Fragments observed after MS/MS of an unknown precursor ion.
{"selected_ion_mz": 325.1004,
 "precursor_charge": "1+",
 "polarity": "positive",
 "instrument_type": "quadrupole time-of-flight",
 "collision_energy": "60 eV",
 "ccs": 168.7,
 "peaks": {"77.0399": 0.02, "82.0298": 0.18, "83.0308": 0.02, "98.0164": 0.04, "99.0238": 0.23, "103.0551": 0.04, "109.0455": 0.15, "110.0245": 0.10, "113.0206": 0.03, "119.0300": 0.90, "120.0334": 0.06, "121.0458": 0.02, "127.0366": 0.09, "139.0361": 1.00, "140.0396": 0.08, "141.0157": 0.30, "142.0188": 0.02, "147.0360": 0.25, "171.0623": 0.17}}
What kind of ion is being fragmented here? [M+H]+
Neutral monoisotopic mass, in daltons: 324.0922
What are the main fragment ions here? 171.0623 C9H9F2O+; 139.0361 C8H5F2+; 113.0206 C6H3F2+
So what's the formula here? C15H14F2N2O4
What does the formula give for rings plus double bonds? 9
Structural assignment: COC(=O)C(C)(NC(=O)c1cc(C)no1)c1cc(F)ccc1F
What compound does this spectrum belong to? methyl 2-(2,5-difluorophenyl)-2-[(3-methyl-1,2-oxazol-5-yl)formamido]propanoate
